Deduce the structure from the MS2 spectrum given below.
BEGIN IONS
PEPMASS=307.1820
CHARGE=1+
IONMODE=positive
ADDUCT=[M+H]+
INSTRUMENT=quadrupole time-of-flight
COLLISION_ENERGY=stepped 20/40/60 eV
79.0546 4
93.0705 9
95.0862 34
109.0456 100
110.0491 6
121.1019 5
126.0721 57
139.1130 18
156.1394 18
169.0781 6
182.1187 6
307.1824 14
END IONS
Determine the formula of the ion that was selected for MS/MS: C17H24FN2O2+
What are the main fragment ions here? 126.0721 C7H9FN+; 109.0456 C7H6F+; 95.0862 C7H11+
Annotation, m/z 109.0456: C7H6F+
Neutral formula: C17H23FN2O2
Can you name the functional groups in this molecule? urea, benzene ring, aryl fluoride
SMILES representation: O=C(NCc1ccccc1F)NC1CCCC12CCOCC2
